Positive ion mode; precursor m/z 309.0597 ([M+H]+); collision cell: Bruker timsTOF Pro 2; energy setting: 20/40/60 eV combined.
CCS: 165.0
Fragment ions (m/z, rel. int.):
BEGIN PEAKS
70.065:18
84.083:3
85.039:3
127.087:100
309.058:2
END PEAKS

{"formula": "C14H17BrN2O", "smiles": "c1cc(C2CCN2C(=O)NC2CCC2)ccc1Br"}
